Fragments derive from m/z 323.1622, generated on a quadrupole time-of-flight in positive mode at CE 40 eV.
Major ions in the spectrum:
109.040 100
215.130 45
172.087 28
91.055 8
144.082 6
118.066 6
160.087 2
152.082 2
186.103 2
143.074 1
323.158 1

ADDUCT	[M+H]+
FORMULA	C17H18N6O
SMILES	Cc1cc(C(=O)N2CCn3c(Cc4ccccc4)nnc3C2)[nH]n1
